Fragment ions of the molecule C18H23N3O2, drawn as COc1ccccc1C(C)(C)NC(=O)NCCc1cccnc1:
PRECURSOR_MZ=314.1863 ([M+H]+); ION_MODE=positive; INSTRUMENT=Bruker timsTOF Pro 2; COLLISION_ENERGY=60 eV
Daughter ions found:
77.039/0.09 [C6H5+] 78.034/0.06 [C5H4N+] 91.054/1.00 [C7H7+] 93.057/0.19 [C6H7N+] 93.070/0.06 94.041/0.04 106.065/0.35 [C7H8N+] 109.065/0.04 [C7H9O+]
115.054/0.09 [C9H7+] 121.065/0.57 134.073/0.05 [C7H8N3+] 149.071/0.08 [C8H9N2O+]
Ion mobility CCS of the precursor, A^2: 165.9
